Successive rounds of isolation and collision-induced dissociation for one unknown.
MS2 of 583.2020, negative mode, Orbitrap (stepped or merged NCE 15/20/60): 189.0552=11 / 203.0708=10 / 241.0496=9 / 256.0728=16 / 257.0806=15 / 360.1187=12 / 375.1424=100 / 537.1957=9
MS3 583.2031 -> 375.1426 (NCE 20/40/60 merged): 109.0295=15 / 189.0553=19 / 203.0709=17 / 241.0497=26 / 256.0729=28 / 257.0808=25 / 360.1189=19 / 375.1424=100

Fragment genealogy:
C27H35O14- -(C7H12O7)-> C20H23O7-
1. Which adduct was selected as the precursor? [M+HCOO]-
2. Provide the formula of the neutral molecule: C26H34O12
3. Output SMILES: C(O)C1C(c2ccc(OC3OC(CO)C(O)C(O)C3O)c(OC)c2)c2cc(O)c(OC)cc2CC1(O)CO
4. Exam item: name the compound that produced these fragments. (+)-Cycloolivil glucoside
